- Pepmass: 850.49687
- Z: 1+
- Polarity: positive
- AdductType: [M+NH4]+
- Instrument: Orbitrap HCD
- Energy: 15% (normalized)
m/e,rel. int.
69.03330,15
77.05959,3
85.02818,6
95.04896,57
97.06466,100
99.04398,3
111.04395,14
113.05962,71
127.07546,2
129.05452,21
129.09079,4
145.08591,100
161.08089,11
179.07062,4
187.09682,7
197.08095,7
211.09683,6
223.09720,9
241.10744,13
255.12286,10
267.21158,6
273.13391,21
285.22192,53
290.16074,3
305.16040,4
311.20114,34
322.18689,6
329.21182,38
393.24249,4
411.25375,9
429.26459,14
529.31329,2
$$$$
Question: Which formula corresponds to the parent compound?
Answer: C45H68O14
Question: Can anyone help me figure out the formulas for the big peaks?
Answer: 145.08591 C7H13O3+, 113.05962 C6H9O2+, 97.06466 C6H9O+
Question: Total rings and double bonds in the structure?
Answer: 12
Question: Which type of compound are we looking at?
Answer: Steroids and steroid derivatives / Steroid esters
Question: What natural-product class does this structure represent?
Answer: Terpenoids / Steroids / Pregnane steroids
Question: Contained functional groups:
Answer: ester; ketone; alcohol; methoxy; epoxide; steroid-type tetracycle
Question: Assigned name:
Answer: Marsdenoside B
Question: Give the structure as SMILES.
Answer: CC=C(C)C(=O)OC1C2C3(C)CCC(OC4CC(OC)C(OC5OC(C)C(O)C(OC)C5O)C(C)O4)CC3CCC23OC32CCC(C(C)=O)C2(C)C1OC(=O)C(C)=CC
